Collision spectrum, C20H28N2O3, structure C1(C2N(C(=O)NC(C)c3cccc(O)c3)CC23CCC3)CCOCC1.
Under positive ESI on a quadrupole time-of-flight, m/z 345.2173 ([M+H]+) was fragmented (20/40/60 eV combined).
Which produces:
mz 77.039 abund 27
mz 79.055 abund 12
mz 81.071 abund 8
mz 83.050 abund 17
mz 91.055 abund 31
mz 93.070 abund 32
mz 95.086 abund 7
mz 103.055 abund 23
mz 105.070 abund 14
mz 119.086 abund 13
mz 121.065 abund 100
mz 121.102 abund 23
mz 135.117 abund 7
mz 147.117 abund 20
mz 165.128 abund 15
mz 181.098 abund 18
mz 182.154 abund 76
mz 193.098 abund 13
mz 208.134 abund 6
mz 345.218 abund 9
